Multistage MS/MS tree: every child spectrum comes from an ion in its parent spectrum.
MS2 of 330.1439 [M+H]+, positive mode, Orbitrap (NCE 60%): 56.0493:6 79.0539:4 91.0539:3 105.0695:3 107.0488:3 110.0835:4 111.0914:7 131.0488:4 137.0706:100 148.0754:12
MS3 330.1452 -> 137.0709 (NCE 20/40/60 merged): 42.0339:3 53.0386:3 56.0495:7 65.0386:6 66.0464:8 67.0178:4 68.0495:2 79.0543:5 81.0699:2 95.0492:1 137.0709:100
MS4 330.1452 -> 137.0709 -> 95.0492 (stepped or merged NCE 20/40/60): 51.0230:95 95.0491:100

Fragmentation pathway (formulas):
C17H20N3O4+ -(C10H11NO3)-> C7H9N2O+ -(CH2N2)-> C6H7O+
What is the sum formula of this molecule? C17H19N3O4. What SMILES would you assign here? Cc1nn(C)c(C)c1C(=O)N1CCOc2ccccc2C1C(=O)O. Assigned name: 4-(1,3,5-trimethyl-1H-pyrazole-4-carbonyl)-2,3,4,5-tetrahydro-1,4-benzoxazepine-5-carboxylic acid.
